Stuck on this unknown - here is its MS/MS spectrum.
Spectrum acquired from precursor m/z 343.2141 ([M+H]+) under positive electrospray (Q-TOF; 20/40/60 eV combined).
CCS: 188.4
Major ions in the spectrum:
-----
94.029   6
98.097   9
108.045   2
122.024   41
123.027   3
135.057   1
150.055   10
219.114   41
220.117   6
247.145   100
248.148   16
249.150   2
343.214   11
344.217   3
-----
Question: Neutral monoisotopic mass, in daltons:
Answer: 342.2056
Question: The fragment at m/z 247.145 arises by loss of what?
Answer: C5H8N2
Question: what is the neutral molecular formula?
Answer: C19H26N4O2
Question: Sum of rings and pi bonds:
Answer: 9
Question: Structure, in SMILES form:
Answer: CCOc1ccc(C(=O)N2CCCCC2Cn2nc(C)cc2C)cn1
Question: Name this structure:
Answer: 5-{2-[(3,5-dimethyl-1H-pyrazol-1-yl)methyl]piperidine-1-carbonyl}-2-ethoxypyridine
